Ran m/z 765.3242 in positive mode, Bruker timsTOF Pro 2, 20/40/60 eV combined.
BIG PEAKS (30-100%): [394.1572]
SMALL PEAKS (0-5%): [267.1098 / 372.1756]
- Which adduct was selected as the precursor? [2M+Na]+
- Monoisotopic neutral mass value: 371.1667
- Candidate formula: C20H25N3O2S
- how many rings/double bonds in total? 10
